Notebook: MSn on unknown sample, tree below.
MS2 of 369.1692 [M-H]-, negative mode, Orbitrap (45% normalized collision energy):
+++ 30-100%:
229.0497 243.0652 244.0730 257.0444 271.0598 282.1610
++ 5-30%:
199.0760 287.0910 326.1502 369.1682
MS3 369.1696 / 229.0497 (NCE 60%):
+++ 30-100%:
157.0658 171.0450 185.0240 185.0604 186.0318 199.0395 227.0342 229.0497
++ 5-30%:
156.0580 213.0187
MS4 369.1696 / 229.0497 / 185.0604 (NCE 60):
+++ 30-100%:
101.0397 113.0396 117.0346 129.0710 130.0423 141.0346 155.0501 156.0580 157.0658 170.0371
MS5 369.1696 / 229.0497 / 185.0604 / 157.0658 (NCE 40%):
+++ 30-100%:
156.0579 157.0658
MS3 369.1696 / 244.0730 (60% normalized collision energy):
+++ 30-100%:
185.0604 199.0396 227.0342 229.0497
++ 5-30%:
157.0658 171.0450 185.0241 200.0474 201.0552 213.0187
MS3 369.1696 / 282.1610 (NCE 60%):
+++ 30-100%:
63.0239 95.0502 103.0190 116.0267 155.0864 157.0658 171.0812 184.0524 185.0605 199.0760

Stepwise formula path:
C22H25O5-, minus C9H16O gives C13H9O4-, minus CO2 gives C12H9O2-, minus CO gives C11H9O-
C22H25O5-, minus C8H13O gives C14H12O4-
C22H25O5-, minus C3H3O3 gives C19H22O2-
Which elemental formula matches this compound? C22H26O5. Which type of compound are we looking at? Naphthofurans. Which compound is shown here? Furaquinocin C. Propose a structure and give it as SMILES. COC1=C(C)C(=O)c2c(cc(O)c3c2OC(C)C3(C)CCC=C(C)C)C1=O.
